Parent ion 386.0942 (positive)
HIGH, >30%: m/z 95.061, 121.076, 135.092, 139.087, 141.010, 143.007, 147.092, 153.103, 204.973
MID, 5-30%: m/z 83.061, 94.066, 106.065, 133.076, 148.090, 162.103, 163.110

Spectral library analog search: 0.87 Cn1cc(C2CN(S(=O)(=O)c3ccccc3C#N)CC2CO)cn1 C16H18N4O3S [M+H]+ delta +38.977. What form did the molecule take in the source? [M+H]+. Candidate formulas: C24H16ClNO2 (-0.1 ppm), C16H20ClN3O4S (+1.6 ppm), C20H17FNO4P (-2.6 ppm); 158 CHNOPSFCl formulas within 10 ppm. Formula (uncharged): C16H20ClN3O4S. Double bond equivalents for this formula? 8. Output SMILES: COc1ccc(Cl)c(S(=O)(=O)N2CC(CO)C(c3cnn(C)c3)C2)c1. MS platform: Bruker timsTOF Pro 2. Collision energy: 40 eV. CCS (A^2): 189.7.
